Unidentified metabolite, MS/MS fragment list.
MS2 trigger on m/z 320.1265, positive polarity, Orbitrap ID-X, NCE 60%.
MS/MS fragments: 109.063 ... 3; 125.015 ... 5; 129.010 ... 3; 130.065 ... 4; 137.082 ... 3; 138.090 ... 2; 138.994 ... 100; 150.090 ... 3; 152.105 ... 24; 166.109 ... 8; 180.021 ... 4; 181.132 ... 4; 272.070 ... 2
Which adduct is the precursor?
[M+H]+
Which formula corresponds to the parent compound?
C15H18ClN5O
What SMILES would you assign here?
CN(C)c1ncc(NC(=O)c2ccccc2Cl)c(N(C)C)n1
